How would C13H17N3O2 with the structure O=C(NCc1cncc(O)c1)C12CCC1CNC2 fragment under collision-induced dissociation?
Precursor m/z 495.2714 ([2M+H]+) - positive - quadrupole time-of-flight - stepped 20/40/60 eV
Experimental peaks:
96.081 (20, C6H10N+), 125.072 (13, C6H9N2O+), 248.141 (100, C13H18N3O2+)
CCS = 228.9
